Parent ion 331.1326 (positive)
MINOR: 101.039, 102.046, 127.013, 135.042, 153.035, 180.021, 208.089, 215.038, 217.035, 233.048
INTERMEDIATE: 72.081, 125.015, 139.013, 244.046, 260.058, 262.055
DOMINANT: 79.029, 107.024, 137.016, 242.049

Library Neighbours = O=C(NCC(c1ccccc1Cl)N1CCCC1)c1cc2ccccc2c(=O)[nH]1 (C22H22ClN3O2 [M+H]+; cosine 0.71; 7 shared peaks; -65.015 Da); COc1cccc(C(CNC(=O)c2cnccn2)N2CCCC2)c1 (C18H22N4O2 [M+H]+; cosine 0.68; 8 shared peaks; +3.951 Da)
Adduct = [M+H]+
Formula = C17H19ClN4O
Fragments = 242.049 C13H9ClN3+; 107.024 C5H3N2O+; 79.029 C4H3N2+
Groups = amide; tertiary amine; benzene ring; pyrrolidine; aryl chloride
Smiles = C(=O)(NCC(c1ccccc1Cl)N1CCCC1)c1cnccn1
Instrument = Bruker timsTOF Pro 2
Collision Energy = 40 eV
Ccs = 175.1
